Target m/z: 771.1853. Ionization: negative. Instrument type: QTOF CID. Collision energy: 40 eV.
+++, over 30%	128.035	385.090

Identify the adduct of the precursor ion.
[2M-H]-
Chemical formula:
C16H22N2O5S2
What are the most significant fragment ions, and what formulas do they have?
128.035 C5H6NO3-
Assigned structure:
O=C(O)C1CC1C(=O)NCCc1ccc(S(=O)(=O)N2CCCCC2)s1
